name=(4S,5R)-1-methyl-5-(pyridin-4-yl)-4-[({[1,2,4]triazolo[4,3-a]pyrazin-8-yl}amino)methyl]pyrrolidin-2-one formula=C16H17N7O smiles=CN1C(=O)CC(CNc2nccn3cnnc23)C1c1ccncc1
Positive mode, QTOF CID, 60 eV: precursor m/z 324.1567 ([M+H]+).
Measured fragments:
+++ [above 30% of base peak]: m/z 80.050 [C5H6N+] / 105.045 [C6H5N2+] / 107.062 [C6H7N2+] / 117.058 [C8H7N+] / 121.052 [C5H5N4+] / 130.066 [C9H8N+]
++ [5-30%]: m/z 77.040 [C6H5+] / 94.041 / 103.055 [C8H7+] / 118.065 [C8H8N+] / 120.077 / 132.074 / 136.063 [C5H6N5+] / 145.076 [C9H9N2+] / 146.084 [C9H10N2+] / 148.063 [C6H6N5+]
CCS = 176.4
